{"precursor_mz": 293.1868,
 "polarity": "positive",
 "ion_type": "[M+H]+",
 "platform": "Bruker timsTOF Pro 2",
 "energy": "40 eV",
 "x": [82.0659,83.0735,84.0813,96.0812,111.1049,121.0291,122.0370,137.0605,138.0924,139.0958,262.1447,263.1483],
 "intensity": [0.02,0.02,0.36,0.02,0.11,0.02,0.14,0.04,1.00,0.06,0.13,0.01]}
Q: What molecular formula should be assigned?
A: C16H24N2O3
Q: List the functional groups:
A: amide; methoxy; secondary amine; benzene ring; pyrrolidine
Q: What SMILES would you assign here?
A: CNCC1CCCN1C(=O)CCOc1ccccc1OC
Q: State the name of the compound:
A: 3-(2-methoxyphenoxy)-1-{2-[(methylamino)methyl]pyrrolidin-1-yl}propan-1-one
